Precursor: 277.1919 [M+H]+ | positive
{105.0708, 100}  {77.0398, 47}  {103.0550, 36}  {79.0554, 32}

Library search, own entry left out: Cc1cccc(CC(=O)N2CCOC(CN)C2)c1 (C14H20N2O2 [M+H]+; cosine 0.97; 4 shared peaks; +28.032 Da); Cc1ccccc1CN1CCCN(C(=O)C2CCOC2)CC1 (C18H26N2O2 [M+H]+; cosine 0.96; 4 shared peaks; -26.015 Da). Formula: C16H24N2O2. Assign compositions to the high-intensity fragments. 105.0708 C8H9+, 103.0550 C8H7+, 79.0554 C6H7+, 77.0398 C6H5+. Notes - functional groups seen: amide, secondary amine, benzene ring. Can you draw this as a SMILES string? CC(NC(=O)CNC(C)C1CCOC1)c1ccccc1. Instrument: Bruker timsTOF Pro 2. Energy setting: 60 eV. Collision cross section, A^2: 171.9.
